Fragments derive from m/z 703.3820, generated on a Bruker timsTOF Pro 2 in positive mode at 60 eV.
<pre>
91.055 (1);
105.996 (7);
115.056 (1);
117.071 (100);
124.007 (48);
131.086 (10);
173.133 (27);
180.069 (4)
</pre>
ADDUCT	[2M+H]+
NEUTRAL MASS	351.1868
FORMULA	C19H29NO3S
GROUPS	amide; sulfone; benzene ring
SMILES	CC(C)C1CCc2ccccc2C1NC(=O)CS(=O)(=O)C(C)(C)C
NAME	2-(2-methylpropane-2-sulfonyl)-N-[2-(propan-2-yl)-1,2,3,4-tetrahydronaphthalen-1-yl]acetamide
